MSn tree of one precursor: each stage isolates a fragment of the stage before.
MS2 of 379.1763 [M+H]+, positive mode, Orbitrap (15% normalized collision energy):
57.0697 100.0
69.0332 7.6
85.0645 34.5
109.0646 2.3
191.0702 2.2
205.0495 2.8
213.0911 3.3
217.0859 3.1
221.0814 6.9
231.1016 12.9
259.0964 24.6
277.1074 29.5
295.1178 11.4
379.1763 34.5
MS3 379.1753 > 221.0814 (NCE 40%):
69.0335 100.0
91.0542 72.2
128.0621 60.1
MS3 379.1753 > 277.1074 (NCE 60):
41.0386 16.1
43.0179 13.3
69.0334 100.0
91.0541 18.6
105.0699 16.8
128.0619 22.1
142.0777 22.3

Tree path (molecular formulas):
C20H27O7+ -(C8H14O3)-> C12H13O4+
C20H27O7+ -(C5H10O2)-> C15H17O5+
Which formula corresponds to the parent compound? C20H26O7. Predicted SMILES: C=C1C(=O)OC2C1CC(=O)C(C)C(O)(C(=O)C=CC)C2OC(=O)C(C)CC. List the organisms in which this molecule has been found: Ratibida columnifera.
